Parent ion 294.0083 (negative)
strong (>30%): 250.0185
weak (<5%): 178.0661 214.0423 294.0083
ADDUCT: [M-H]-
NEUTRAL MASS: 295.0167
FORMULA: C14H11Cl2NO2
FRAGMENTS: 250.0185 C13H10Cl2N-
CLASS: Halobenzenes
GROUPS: carboxylic acid, aniline nitrogen, benzene ring, aryl chloride
SMILES: O=C(O)Cc1ccccc1Nc1c(Cl)cccc1Cl
NAME: diclofenac
INSTRUMENT: Orbitrap ID-X
COLLISION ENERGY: stepped or merged NCE 15/20/60
